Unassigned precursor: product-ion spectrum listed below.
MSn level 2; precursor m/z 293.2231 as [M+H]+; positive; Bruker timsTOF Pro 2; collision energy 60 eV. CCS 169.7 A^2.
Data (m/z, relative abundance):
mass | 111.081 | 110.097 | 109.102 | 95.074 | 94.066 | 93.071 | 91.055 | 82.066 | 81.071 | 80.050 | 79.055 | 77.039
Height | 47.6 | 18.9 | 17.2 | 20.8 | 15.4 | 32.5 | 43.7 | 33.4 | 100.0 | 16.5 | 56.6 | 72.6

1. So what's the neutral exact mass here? 292.2151
2. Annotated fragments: 111.081 C7H11O+; 95.074 C6H9N+; 93.071 C7H9+; 91.055 C7H7+; 82.066 C5H8N+; 81.071 C6H9+; 79.055 C6H7+; 77.039 C6H5+
3. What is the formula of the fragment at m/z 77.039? C6H5+
4. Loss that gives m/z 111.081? C10H18N2O
5. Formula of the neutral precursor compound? C17H28N2O2
6. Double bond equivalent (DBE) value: 5
7. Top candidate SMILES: CC(C)(CNC(=O)NC1CC12CCOCC2)C1=CCCC1
8. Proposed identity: 1-[2-(cyclopent-1-en-1-yl)-2-methylpropyl]-3-{6-oxaspiro[2.5]octan-1-yl}urea
